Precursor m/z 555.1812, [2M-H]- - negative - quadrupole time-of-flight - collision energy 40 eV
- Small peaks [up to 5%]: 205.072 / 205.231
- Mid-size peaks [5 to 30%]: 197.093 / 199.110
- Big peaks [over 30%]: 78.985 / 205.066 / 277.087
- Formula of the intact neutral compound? C10H18N2O5S
- formula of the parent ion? C20H35N4O10S2-
- Structure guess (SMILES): C1CC(C(=O)N(C)CCC(=O)O)N(S(C)(=O)=O)C1
